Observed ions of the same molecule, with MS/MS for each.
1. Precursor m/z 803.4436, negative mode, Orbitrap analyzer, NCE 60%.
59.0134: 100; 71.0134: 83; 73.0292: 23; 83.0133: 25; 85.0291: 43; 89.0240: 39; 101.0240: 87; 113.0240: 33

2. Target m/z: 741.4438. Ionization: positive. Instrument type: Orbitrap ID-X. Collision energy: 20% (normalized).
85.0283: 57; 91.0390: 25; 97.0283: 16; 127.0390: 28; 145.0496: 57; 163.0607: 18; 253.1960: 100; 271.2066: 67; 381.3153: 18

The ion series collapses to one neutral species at 758.4454 from 803.4436 as [M+HCOO]-, 758.4471 from 741.4438 as [M+H-H2O]+.
Q: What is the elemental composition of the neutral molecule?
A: C39H66O14
Q: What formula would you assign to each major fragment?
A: from the [M+H-H2O]+ precursor, 271.2066 C19H27O+; 253.1960 C19H25+; 145.0496 C6H9O4+; 127.0390 C6H7O3+; 85.0283 C4H5O2+
Q: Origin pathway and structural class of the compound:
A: Terpenoids > Steroids > Furostane steroids
Q: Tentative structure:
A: CC(C)CCC1(O)OC2C(O)C3C4CCC5CC(OC6OC(CO)C(O)C(O)C6OC6OC(CO)C(O)C(O)C6O)CCC5(C)C4CCC3(C)C2C1C
Q: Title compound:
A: Anemarrhenasaponin I
